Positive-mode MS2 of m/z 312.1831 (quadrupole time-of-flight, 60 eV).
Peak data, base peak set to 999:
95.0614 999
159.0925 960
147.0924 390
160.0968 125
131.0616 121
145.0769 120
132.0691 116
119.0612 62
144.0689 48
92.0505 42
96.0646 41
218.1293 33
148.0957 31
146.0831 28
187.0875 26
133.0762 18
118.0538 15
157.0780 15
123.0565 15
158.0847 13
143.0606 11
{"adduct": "[M+H]+", "formula": "C17H21N5O", "smiles": "c1cccc2c1nc(CC)n2CC(=O)N(C)Cc1cnn(C)c1"}
